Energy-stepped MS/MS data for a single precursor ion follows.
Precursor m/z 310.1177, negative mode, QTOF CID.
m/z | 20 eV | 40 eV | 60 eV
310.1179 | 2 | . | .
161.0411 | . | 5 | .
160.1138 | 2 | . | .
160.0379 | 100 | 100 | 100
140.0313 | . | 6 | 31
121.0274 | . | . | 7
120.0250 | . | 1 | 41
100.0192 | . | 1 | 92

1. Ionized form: [M-H]-
2. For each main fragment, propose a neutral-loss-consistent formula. 160.0379 C7H5F3N-, 140.0313 C7H4F2N-, 120.0250 C7H3FN-
3. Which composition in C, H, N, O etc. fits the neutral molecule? C15H16F3N3O
4. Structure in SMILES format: CN(C)C(=O)c1ccc(CNc2ccc(C(F)(F)F)cc2)[nH]1
5. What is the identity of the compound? N,N-dimethyl-5-({[4-(trifluoromethyl)phenyl]amino}methyl)-1H-pyrrole-2-carboxamide
